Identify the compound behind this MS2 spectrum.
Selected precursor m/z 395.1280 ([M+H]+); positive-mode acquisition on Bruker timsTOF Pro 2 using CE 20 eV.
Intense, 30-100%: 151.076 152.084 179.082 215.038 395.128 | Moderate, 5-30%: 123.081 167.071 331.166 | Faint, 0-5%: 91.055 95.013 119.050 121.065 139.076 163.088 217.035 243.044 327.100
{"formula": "C18H22N2O6S", "smiles": "COc1cc(S(=O)(=O)N2CCN(C(=O)c3ccco3)CC2)c(OC)cc1C"}
